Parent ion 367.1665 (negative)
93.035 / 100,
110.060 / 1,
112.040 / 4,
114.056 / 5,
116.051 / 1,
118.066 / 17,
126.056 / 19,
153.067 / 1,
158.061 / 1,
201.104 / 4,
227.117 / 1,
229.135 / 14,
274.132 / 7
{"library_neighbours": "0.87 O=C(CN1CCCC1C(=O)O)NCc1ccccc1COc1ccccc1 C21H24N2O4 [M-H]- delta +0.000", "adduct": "[M-H]-", "candidate_formulas": "C21H24N2O4 (+0.5 ppm), C18H28ClF3O2 (+2.1 ppm), C16H25ClN6O2 (+2.8 ppm), C19H29O5P (-4.0 ppm); 67 CHNOPSFCl formulas within 10 ppm", "formula": "C21H24N2O4", "fragments": "126.056 C6H8NO2-, 118.066 C8H8N-, 93.035 C6H5O-", "rdbe": "11", "smiles": "c1ccccc1OCc1ccc(CNC(=O)CN2CCCC2C(=O)O)cc1", "instrument": "Bruker timsTOF Pro 2", "collision_energy": "40 eV", "ccs": "196.8"}
